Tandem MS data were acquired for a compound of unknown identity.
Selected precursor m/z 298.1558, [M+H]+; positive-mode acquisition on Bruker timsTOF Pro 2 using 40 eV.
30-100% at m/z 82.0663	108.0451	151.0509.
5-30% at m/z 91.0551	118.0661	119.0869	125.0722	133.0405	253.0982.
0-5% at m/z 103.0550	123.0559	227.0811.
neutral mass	297.1477
precursor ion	C17H20N3O2+
fragments	253.0982 C15H13N2O2+, 151.0509 C7H7N2O2+, 108.0451 C6H6NO+, 91.0551 C7H7+, 82.0663 C5H8N+
diagnostic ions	91.0551 = benzyl/tropylium
formula	C17H19N3O2
rdbe	10
groups	amide, benzene ring
smiles	c1c(C(N)=O)cn(C)c1C(=O)Nc1ccc(C2CCC2)cc1
